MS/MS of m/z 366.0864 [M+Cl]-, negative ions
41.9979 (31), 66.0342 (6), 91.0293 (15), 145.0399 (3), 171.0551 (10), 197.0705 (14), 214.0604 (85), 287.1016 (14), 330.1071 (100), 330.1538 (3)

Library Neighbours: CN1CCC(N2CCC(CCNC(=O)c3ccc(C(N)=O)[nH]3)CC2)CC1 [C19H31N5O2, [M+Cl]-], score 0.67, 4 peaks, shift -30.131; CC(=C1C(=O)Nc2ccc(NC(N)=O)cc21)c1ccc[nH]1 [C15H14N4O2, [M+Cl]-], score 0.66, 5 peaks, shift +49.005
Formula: C16H17N3O5
Precursor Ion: C16H17ClN3O5-
Fragments: 41.9979 CNO-
Class: Pyrimidine nucleosides / Pyrimidine 2-deoxyribonucleosides
Name: N4-Benzoyl-2'-deoxycytidine
Smiles: O=C(Nc1ccn(C2CC(O)C(CO)O2)c(=O)n1)c1ccccc1
Instrument: Orbitrap ID-X
Collision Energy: NCE 15/20/60 merged
